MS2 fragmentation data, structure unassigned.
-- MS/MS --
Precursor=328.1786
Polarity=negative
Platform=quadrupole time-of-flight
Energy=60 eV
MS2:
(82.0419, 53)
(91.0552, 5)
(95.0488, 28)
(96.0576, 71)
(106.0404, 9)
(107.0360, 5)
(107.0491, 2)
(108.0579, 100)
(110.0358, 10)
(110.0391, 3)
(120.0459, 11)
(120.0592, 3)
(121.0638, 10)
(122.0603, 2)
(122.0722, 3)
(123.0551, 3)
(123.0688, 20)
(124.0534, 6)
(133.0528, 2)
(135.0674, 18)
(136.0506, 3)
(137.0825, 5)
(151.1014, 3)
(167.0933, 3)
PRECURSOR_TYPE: [M-H]-. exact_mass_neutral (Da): 329.1852. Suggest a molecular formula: C17H23N5O2. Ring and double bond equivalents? 9. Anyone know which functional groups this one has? amide; tertiary amine; benzene ring; morpholine. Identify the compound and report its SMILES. c1ccccc1CCNC(=O)CN1CCOC(c2nc(C)n[nH]2)C1.
